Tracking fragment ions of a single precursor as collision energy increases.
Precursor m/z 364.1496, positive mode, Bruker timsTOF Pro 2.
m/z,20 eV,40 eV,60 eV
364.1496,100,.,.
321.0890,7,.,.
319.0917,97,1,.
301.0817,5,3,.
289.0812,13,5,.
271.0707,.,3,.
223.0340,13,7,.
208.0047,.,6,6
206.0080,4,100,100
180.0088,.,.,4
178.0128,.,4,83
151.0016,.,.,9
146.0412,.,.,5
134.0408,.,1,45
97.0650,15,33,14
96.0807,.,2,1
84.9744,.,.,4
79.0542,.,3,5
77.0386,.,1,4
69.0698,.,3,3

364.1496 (C18H23FN3O2S+) dominates at low energy and 206.0080 (C10H5FNOS+) at high energy.
ADDUCT: [M+H]+
FRAGMENTS: 319.0917 C16H16FN2O2S+; 289.0812 C15H14FN2OS+; 223.0340 C10H8FN2OS+; 206.0080 C10H5FNOS+; 178.0128 C9H5FNS+; 97.0650 C6H9O+
FORMULA: C18H22FN3O2S
SMILES: c1cc(-c2nc(C(=O)NCC3(N(C)C)CCOCC3)cs2)ccc1F
